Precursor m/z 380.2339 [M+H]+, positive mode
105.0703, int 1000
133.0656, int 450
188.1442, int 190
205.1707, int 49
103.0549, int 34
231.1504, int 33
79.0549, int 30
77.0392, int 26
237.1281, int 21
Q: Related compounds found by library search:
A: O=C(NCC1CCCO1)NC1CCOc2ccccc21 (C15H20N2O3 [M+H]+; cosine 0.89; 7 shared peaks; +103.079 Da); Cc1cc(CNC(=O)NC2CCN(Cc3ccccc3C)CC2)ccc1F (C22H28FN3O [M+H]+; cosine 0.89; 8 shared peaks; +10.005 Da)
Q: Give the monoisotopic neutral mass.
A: 379.2260
Q: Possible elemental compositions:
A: C18H32F3N3S (-0.7 ppm), C23H29N3O2 (+1.7 ppm), C20H33ClF3N (+3.3 ppm), C19H25N9 (+8.8 ppm), C28H29N (-8.9 ppm); 35 CHNOPSFCl formulas within 10 ppm
Q: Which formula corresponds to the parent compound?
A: C23H29N3O2
Q: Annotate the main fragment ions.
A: 188.1442 C13H18N+, 133.0656 C9H9O+, 105.0703 C8H9+
Q: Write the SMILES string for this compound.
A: Cc1ccccc1CN1CCC(NC(=O)NC2CCOc3ccccc32)CC1
Q: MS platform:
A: Bruker timsTOF Pro 2
Q: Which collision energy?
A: 40 eV
Q: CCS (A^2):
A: 194.5
